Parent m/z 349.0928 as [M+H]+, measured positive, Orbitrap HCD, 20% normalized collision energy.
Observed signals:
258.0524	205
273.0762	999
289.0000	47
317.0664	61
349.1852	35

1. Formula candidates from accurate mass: C12H13N8O3P (+2.0 ppm), C17H16O8 (+2.9 ppm), C18H15ClF2N2O (+4.1 ppm), C13H20F4O2S2 (+4.1 ppm); 56 CHNOPSFCl formulas within 5 ppm
2. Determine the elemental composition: C17H16O8
3. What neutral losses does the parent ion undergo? CH4O (methanol) to 317.0664
4. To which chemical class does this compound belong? Benzene and substituted derivatives / Diphenylethers
5. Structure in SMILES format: COC(=O)c1c(O)cc(C)cc1Oc1c(OC)cc(O)cc1C(=O)O
